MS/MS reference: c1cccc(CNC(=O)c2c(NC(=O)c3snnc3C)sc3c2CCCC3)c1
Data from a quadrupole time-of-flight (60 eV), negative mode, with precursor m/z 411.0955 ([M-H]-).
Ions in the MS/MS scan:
Mz: 70.996; h: 1.000 | Mz: 137.043; h: 0.266 | Mz: 144.082; h: 0.086 | Mz: 150.002; h: 0.298 | Mz: 154.067; h: 0.108 | Mz: 176.041; h: 0.677 | Mz: 178.033; h: 0.075 | Mz: 203.028; h: 0.224 | Mz: 231.060; h: 0.432 | Mz: 265.044; h: 0.325 | Mz: 267.060; h: 0.071 | Mz: 279.059; h: 0.138 | Mz: 283.054; h: 0.181 | Mz: 293.077; h: 0.185 | Mz: 295.092; h: 0.125 | Mz: 311.087; h: 0.064
